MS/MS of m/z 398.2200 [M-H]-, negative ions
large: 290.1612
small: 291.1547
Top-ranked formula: C21H29N5O3. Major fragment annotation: 290.1612 C14H20N5O2-. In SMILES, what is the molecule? CC(C)(C)C(=O)N1CCC(c2n[nH]c(CNC(=O)OCc3ccccc3)n2)CC1. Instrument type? Bruker timsTOF Pro 2. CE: 20 eV. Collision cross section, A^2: 232.1.
